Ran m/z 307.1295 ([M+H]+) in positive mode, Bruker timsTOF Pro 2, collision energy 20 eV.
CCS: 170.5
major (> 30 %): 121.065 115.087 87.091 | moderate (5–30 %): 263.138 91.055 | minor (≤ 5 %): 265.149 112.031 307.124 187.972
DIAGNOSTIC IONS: 91.055 = benzyl/tropylium
FORMULA: C15H18N2O5
RDBE: 8
GROUPS: carboxylic acid; amide; methoxy; benzene ring; piperazine
SMILES: COc1ccccc1CC(=O)N1CCN(C(=O)C(=O)O)CC1
